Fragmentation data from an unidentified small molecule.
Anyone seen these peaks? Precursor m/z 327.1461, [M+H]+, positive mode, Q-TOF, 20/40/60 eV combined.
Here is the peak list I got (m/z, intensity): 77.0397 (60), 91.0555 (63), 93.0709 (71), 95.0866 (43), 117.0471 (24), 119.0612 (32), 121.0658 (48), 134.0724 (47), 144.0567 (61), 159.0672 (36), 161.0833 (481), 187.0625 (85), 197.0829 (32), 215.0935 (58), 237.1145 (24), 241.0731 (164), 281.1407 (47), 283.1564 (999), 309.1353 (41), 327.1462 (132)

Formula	C17H18N4O3
Smiles	O=C(O)C1(C(=O)Nc2cccc(-c3nnc[nH]3)c2)CC2(CCC2)C1
